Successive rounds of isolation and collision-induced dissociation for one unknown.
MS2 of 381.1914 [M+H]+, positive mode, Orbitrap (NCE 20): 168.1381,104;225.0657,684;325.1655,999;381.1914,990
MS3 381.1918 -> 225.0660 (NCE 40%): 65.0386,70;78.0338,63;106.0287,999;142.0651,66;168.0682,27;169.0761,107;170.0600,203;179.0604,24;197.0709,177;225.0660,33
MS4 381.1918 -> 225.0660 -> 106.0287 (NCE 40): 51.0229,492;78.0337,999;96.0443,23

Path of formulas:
C21H25N4O3+ -(C8H16N2O)-> C13H9N2O2+ -(C7H5NO)-> C6H4NO+
{"formula": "C21H24N4O3", "smiles": "c1ccc(NC(=O)c2cccnc2)cc1C(=O)N1CCCN(C(=O)CC)CC1", "name": "N-[3-(4-propanoyl-1,4-diazepane-1-carbonyl)phenyl]pyridine-3-carboxamide"}
